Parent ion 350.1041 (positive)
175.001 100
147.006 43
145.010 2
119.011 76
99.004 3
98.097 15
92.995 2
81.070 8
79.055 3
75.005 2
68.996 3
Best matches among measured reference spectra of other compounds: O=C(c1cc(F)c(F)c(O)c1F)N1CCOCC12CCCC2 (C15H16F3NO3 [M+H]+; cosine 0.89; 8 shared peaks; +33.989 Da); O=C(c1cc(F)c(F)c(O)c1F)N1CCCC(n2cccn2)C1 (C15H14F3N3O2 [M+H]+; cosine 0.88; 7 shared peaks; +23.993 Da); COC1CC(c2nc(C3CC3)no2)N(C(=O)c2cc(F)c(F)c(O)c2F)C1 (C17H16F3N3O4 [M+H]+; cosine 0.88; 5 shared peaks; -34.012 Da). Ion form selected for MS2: [M+H]+. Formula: C15H18F3NO3S. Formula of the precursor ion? C15H19F3NO3S+. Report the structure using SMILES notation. CCS(=O)C1CCCCC1NC(=O)c1cc(F)c(F)c(O)c1F. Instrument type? Bruker timsTOF Pro 2. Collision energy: 60 eV. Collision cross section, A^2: 171.9.
